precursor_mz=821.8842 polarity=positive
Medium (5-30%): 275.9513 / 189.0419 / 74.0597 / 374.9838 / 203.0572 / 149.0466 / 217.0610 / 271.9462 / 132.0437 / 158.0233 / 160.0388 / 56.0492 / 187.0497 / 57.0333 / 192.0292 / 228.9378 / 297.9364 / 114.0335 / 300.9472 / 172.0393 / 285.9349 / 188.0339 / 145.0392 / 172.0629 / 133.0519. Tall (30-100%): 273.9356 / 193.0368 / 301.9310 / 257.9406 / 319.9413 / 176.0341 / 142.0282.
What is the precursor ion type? [M+H]+
Based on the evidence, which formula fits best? C19H26I3N3O9
Fragment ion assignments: 74.0597 C3H8NO+; 57.0333 C3H5O+; 56.0492 C3H6N+
Based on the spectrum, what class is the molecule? Benzenoids > Benzene and substituted derivatives > Anilides
Which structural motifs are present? amide; alcohol; benzene ring
Record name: iohexol
Propose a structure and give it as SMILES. CC(=O)N(CC(O)CO)c1c(I)c(C(=O)NCC(O)CO)c(I)c(C(=O)NCC(O)CO)c1I
Instrument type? Orbitrap ID-X
Collision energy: merged NCE 15/20/60
